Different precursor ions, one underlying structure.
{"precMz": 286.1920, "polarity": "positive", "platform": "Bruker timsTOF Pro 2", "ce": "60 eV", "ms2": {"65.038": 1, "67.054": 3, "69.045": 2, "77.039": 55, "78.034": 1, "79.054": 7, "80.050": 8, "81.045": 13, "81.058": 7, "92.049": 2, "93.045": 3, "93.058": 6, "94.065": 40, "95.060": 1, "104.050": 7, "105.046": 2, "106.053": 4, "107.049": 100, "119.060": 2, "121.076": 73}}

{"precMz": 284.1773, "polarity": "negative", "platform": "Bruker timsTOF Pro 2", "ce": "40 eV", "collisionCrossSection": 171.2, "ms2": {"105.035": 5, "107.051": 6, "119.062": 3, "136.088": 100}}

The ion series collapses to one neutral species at 285.1847 from 286.1920 as [M+H]+, 285.1846 from 284.1773 as [M-H]-.
1. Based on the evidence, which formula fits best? C17H23N3O
2. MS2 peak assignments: from the [M+H]+ precursor, 121.076 C7H9N2+; 107.049 C7H7O+; 94.065 C6H8N+; 81.045 C4H5N2+; 77.039 C6H5+
3. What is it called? 4-({[1-(propan-2-yl)-4,5,6,7-tetrahydro-1H-indazol-7-yl]amino}methyl)phenol
4. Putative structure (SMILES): CC(C)n1ncc2c1C(NCc1ccc(O)cc1)CCC2
